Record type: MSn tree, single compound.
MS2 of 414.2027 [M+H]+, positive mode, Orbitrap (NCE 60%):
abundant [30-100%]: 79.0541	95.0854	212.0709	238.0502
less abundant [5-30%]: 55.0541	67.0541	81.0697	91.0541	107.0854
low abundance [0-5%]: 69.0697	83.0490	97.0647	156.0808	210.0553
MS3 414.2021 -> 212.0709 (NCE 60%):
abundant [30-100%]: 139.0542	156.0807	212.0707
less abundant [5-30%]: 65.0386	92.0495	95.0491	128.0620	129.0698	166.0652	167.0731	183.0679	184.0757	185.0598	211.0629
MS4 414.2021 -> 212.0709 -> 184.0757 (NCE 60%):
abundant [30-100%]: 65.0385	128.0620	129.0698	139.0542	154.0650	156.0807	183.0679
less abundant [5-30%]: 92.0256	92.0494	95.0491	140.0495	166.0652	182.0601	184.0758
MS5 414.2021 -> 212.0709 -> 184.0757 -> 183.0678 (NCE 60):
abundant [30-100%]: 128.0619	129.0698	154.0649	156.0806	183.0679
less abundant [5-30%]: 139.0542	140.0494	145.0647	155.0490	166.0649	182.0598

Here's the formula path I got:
C22H28N3O5+ -(C9H18N2O3)-> C13H10NO2+ -(CO)-> C12H10NO+ -(H)-> C12H9NO+
1. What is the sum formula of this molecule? C22H27N3O5
2. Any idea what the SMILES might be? NC(=O)c1ccccc1Oc1ccc(NC(=O)NC(CCO)C2CCOCC2)cc1
